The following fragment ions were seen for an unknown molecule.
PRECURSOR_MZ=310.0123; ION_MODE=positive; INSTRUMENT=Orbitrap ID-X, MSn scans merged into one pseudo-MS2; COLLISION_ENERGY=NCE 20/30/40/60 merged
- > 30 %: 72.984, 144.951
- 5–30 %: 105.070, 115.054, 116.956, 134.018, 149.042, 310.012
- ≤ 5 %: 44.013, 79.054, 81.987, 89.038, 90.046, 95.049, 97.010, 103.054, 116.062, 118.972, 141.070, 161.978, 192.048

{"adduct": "[M+H-H2O]+", "formula": "C14H14ClNO2S2", "smiles": "O=C(NCC1(O)CCCc2sccc21)c1ccc(Cl)s1"}
